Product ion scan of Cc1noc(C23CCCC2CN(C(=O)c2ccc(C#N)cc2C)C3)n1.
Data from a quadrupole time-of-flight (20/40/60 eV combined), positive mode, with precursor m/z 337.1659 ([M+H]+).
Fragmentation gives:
- medium (5–30 %): 89.0393
- tall (> 30 %): 144.0458 116.0505 337.1660
Collision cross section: 181.7
